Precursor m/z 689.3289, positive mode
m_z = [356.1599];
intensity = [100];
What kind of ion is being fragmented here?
[2M+Na]+
Exact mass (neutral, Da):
333.1689
Anyone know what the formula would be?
C17H23N3O4
MS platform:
Bruker timsTOF Pro 2
Collision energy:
stepped 20/40/60 eV
CCS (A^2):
262.7
